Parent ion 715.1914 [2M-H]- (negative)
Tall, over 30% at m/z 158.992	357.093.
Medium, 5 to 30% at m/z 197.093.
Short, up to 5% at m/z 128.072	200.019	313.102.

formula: C15H19FN2O5S
fragments: 357.093 C15H18FN2O5S-; 158.992 C6H4FO2S-
smiles: CC(NS(=O)(=O)c1ccc(F)cc1)C(=O)NC1(C(=O)O)CCCC1
instrument: Bruker timsTOF Pro 2
collision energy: 40 eV
ccs: 257.8
